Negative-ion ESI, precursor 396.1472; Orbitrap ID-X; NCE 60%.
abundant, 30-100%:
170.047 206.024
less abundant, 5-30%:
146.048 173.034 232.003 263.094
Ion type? [M-H]-. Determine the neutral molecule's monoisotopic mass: 397.1557. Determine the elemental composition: C22H24ClN3O2. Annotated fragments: 263.094 C14H16ClN2O-; 232.003 C11H5ClN2O2-; 170.047 C10H6N2O-. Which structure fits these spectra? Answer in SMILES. Cc1cccc(NC(=O)CCc2nc3cc(Cl)ccc3n(CC(C)C)c2=O)c1.
